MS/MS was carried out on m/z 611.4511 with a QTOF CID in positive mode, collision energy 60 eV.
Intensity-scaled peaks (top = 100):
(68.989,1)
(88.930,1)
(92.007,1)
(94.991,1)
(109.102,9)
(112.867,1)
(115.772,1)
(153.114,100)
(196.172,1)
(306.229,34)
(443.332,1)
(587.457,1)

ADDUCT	[2M+H]+
NEUTRAL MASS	305.2216
PRECURSOR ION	C32H55N10O2+
FRAGMENTS	306.229 C16H28N5O+; 153.114 C7H13N4+; 109.102 C8H13+
FORMULA	C16H27N5O
RDBE	6
GROUPS	amide, secondary amine, piperidine, pyrrolidine, pyrazole
NAME	3-(piperidin-4-yl)-N-[1-(pyrrolidin-3-yl)-1H-pyrazol-3-yl]butanamide
SMILES	CC(CC(=O)Nc1ccn(C2CCNC2)n1)C1CCNCC1
